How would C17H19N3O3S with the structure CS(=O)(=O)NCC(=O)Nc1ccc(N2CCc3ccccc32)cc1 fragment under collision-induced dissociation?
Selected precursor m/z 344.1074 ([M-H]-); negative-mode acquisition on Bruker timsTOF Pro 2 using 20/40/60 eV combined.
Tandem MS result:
mz,intensity,formula
78.9859,5,CH3O2S-
133.9917,8,C3H4NO3S-
193.0772,10,C13H9N2-
194.0852,3,
207.0927,2,C14H11N2-
208.1012,3,
209.1084,29,C14H13N2-
264.1144,3,C16H14N3O-
266.1304,100,C16H16N3O-
344.1073,78,C17H18N3O3S-
Ion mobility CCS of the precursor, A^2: 191.4
